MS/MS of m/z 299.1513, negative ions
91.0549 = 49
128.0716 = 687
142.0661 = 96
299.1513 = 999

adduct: [M-H]-
formula: C16H20N4O2
fragments: 128.0716 C6H10NO2-, 91.0549 C7H7-
groups: carboxylic acid, tertiary amine, benzene ring, piperidine
smiles: O=C(O)C1CCCCN1Cc1cn(Cc2ccccc2)nn1
instrument: Orbitrap ID-X, MSn scans merged into one pseudo-MS2
collision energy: merged NCE 20/30/40/60
